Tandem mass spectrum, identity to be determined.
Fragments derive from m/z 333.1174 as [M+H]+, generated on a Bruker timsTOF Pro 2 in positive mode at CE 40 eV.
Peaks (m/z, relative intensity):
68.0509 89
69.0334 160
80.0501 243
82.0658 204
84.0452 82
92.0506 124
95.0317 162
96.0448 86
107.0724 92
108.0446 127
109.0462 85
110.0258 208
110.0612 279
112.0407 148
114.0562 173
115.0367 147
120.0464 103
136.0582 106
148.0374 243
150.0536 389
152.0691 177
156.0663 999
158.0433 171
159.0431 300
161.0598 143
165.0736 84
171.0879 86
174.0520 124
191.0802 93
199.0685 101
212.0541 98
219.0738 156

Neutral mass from [M+H]+: 333.1174 - 1.0073 = 332.1101 Da.
Elemental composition C13H15F3N4O3 (+1.5 ppm, RDBE 7), picked from 73 formulas within 10 ppm.
Diagnostic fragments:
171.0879 C6H11N4O2+, loss of C7H5F3O
152.0691 C6H9F3N+, loss of C7H7N3O3
150.0536 C6H7F3N+, loss of C7H9N3O3
148.0374 C6H5F3N+, loss of C7H11N3O3
108.0446 C6H6NO+, loss of C7H10F3N3O2
84.0452 C4H6NO+, loss of C9H10F3N3O2
82.0658 C5H8N+, loss of C8H8F3N3O3
69.0334 C4H5O+, loss of C9H11F3N4O2
68.0509 C4H6N+, loss of C9H10F3N3O3
Matched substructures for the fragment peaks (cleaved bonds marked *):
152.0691 *N1CC=C(C(F)(F)F)CC1
150.0536 *N1CC=C(C(F)(F)F)CC1
148.0374 *N1CC=C(C(F)(F)F)CC1
108.0446 *C(=O)N1CC=C(*)CC1
Which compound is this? (3S,4R)-4-{4-[4-(trifluoromethyl)-1,2,3,6-tetrahydropyridine-1-carbonyl]-1H-1,2,3-triazol-1-yl}oxolan-3-ol, C13H15F3N4O3, SMILES O=C(c1cn(C2COCC2O)nn1)N1CC=C(C(F)(F)F)CC1.
